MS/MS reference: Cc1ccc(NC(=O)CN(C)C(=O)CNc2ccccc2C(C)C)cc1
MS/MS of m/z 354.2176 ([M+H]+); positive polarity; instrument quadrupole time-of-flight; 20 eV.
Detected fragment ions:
```text
72.045 8
100.040 74
148.113 32
179.118 100
219.113 5
247.144 36
354.217 12
```
